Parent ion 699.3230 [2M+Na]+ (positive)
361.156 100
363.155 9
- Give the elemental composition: C17H26N2O3S
- Instrument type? Bruker timsTOF Pro 2
- Energy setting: 20/40/60 eV combined
- Collision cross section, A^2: 266.2
